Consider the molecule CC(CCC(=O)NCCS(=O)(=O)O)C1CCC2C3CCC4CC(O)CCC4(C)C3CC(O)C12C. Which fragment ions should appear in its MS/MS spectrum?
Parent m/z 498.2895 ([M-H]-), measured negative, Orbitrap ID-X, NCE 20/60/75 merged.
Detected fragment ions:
79.9567 100 O3S-
80.9646 26 HO3S-
106.9802 37 C2H3O3S-
124.0066 32 C2H6NO3S-
498.2881 42 C26H44NO6S-
